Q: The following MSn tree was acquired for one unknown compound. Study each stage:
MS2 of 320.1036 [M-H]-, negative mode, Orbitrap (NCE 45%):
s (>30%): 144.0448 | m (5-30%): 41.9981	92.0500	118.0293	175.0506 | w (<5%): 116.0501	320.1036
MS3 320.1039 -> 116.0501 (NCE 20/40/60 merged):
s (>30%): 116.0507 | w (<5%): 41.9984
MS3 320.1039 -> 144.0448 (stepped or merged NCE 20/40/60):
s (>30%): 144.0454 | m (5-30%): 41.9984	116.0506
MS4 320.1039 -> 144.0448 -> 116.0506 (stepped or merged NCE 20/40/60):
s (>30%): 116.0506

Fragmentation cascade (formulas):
C18H14N3O3- -(C10H8N2O3)-> C8H6N-
C18H14N3O3- -(C9H8N2O2)-> C9H6NO- -(CO)-> C8H6N-
So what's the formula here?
C18H15N3O3
Translate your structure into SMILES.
CNC(=O)c1cccc(NC(=O)c2cc3ccccc3[nH]c2=O)c1
